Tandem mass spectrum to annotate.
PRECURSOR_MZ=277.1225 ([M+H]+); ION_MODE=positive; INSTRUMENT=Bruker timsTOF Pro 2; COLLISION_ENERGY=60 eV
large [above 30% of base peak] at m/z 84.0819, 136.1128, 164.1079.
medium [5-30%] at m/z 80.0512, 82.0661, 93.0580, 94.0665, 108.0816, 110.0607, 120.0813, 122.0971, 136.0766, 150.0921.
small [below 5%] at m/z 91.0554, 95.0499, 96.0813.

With [M+H]+ as the ion type, we get M = 277.1225 - 1.0073 = 276.1152.
25 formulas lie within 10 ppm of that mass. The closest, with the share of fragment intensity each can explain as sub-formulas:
C12H16N6S -1.8 ppm, 100%
C9H14F2N6O2 +2.1 ppm, 100%
C11H20N2O4S +3.1 ppm, 100%
Both C11H20N2O4S and C12H16N6S annotate the same product ions, yet the formula is C11H20N2O4S (+3.1 ppm, RDBE 3).
Fragment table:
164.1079 C10H14NO+, loss of CH7NO3S
136.1128 C9H14N+, loss of C2H7NO4S
136.0766 C8H10NO+, loss of C3H11NO3S
94.0665 C6H8N+, loss of C5H13NO4S
84.0819 C5H10N+, loss of C6H11NO4S; tetrahydropyridinium (piperidine type)
Putative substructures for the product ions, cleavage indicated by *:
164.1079 *C1CCCN(C(=O)C2(*)CCC2)C1
84.0819 *C1CCCN(*)C1
The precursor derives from 1-(1-hydroxycyclobutanecarbonyl)-N-methylpiperidine-3-sulfonamide (C11H20N2O4S), SMILES O=S(=O)(NC)C1CCCN(C(=O)C2(O)CCC2)C1.
